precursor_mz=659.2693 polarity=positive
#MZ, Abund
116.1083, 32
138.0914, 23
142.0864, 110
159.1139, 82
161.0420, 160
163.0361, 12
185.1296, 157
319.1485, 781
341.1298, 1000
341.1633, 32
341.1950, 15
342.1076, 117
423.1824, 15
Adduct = [2M+Na]+
Formula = C17H22N2O2S
Rdbe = 8
Smiles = CC(NC(=O)N1CCCC(CO)C1)c1csc2ccccc12
Name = N-[1-(1-benzothiophen-3-yl)ethyl]-3-(hydroxymethyl)piperidine-1-carboxamide
Instrument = Bruker timsTOF Pro 2
Collision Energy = 20/40/60 eV combined
Ccs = 244.9
